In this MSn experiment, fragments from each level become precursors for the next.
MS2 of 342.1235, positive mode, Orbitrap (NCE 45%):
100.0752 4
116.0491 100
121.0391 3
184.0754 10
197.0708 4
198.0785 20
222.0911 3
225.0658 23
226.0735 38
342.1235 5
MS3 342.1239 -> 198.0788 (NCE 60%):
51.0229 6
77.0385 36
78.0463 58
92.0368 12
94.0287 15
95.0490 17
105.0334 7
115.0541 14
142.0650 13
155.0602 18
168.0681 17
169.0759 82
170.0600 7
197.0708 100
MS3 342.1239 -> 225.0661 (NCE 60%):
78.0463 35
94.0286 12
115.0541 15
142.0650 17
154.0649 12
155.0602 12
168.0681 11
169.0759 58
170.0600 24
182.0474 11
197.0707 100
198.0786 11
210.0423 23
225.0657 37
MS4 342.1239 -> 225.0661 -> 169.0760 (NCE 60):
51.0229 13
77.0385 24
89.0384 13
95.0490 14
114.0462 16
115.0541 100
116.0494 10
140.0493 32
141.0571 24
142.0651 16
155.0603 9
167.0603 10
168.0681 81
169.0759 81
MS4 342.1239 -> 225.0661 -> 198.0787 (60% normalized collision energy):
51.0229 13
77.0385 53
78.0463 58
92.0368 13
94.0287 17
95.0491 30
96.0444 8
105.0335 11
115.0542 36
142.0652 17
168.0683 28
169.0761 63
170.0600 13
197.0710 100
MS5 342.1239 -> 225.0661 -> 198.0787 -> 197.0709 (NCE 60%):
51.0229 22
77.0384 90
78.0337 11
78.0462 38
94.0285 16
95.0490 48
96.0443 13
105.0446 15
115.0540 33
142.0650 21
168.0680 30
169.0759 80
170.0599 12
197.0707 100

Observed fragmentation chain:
C21H16N3O2+ -(C9H6NO)-> C12H10N2O+
C21H16N3O2+ -(C8H7N)-> C13H9N2O2+ -(C2O2)-> C11H9N2+
adduct: [M+H]+
formula: C21H15N3O2
smiles: Cc1ccc2c(c1)N(Cc1ccc(C#N)cc1)C(=O)c1cccnc1O2
